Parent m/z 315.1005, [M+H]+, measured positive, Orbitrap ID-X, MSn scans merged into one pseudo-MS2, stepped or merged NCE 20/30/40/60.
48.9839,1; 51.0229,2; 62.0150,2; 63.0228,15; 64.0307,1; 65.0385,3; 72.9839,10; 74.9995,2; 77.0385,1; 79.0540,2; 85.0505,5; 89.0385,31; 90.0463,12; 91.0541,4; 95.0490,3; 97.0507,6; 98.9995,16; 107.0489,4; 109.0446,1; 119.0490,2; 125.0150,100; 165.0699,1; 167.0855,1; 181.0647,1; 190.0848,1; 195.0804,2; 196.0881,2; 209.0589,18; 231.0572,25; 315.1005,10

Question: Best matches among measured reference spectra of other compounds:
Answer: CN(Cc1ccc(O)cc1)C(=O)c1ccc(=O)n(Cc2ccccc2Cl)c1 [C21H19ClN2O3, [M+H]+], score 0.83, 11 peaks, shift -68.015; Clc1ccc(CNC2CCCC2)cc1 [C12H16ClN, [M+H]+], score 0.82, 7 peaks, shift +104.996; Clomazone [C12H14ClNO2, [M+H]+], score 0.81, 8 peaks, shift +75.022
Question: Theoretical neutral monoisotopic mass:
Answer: 314.0934
Question: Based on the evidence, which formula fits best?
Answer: C16H15ClN4O
Question: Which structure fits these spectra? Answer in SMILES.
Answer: c1ccc(COc2ccccc2CNc2ncn[nH]2)cc1Cl
